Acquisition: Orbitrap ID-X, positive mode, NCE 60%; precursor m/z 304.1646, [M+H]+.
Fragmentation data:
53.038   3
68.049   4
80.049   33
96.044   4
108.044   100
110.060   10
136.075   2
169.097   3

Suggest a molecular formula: C16H21N3O3
Structure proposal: c1cnc(OCC)c(CN(C)C(=O)Cc2c(C)noc2C)c1
Proposed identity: 2-(3,5-DIMETHYL-1,2-OXAZOL-4-YL)-N-[(2-ETHOXYPYRIDIN-3-YL)METHYL]-N-METHYLACETAMIDE
